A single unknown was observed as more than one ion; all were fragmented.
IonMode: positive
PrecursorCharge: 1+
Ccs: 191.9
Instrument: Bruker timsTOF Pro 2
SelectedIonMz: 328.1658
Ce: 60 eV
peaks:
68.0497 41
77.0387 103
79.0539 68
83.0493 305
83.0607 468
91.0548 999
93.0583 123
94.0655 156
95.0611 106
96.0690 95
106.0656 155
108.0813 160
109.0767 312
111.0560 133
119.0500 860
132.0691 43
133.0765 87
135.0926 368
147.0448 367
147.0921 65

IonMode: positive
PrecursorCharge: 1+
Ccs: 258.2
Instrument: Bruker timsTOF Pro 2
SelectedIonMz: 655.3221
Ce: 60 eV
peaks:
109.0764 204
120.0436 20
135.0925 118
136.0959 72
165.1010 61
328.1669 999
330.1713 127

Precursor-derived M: 327.1585 from 328.1658 as [M+H]+; 327.1574 from 655.3221 as [2M+H]+.
1. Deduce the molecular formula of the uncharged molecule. C18H21N3O3
2. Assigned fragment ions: from the [2M+H]+ precursor, 328.1669 C18H22N3O3+; 165.1010 C9H13N2O+; 135.0925 C8H11N2+; 109.0764 C6H9N2+
3. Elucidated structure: Cn1cncc1C1CC(NC(=O)c2ccc3c(c2)COC3)CCO1
